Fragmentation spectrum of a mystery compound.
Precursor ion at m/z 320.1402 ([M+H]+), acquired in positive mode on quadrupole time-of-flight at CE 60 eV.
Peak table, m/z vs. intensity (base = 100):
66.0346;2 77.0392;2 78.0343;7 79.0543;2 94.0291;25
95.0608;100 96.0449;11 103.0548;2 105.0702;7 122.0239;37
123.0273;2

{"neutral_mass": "319.1321", "precursor_ion": "C19H18N3O2+", "fragments": "122.0239 C6H4NO2+, 105.0702 C8H9+, 96.0449 C5H6NO+, 95.0608 C5H7N2+, 94.0291 C5H4NO+, 78.0343 C5H4N+", "formula": "C19H17N3O2", "rdbe": "13", "groups": "amide; benzene ring; pyridine", "smiles": "CC(Oc1ccc(C(=O)Nc2ccncc2)cn1)c1ccccc1"}
